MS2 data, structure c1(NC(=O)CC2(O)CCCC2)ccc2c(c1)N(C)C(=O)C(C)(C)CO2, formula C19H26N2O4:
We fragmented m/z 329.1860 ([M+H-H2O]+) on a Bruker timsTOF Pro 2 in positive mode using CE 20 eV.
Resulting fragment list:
strong (>30%): 221.1292 [C12H17N2O2+] 259.1449 [C15H19N2O2+]
medium (5-30%): 247.1085 [C13H15N2O3+] 329.1866 [C19H25N2O3+]
weak (<5%): 81.0708 [C6H9+] 109.0654 [C7H9O+] 177.0665 [C9H9N2O2+] 219.1138 [C12H15N2O2+]
Collision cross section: 186.8
